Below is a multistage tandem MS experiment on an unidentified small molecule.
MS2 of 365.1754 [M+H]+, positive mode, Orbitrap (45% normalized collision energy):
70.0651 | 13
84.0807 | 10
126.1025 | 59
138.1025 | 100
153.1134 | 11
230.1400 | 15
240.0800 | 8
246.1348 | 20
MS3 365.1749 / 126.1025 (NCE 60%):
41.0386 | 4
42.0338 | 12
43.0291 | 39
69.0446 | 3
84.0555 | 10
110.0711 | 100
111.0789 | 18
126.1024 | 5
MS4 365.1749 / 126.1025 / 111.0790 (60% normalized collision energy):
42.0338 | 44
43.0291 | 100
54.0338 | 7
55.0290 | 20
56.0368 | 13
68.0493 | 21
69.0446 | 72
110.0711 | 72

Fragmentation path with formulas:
C16H25N6O2S+, minus C10H13N3O2S gives C6H12N3+, minus CH3 gives C5H9N3+
FORMULA: C16H24N6O2S
NAME: N-{[4-methyl-5-(propan-2-yl)-4H-1,2,4-triazol-3-yl]methyl}-5-(pyrrolidine-1-sulfonyl)pyridin-2-amine
SMILES: CC(C)c1nnc(CNc2ccc(S(=O)(=O)N3CCCC3)cn2)n1C
